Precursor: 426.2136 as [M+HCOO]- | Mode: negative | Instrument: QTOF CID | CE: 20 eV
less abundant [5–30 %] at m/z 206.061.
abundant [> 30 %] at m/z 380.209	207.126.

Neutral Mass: 381.2165
Formula: C21H27N5O2
Neutral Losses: CH2O2 (formic acid from the adduct) to 380.209
Rdbe: 11
Groups: methoxy; urea; benzene ring; piperidine; pyrimidine
Smiles: COc1ccnc(NC2CCN(C(=O)NC(c3ccccc3)C3CC3)CC2)n1
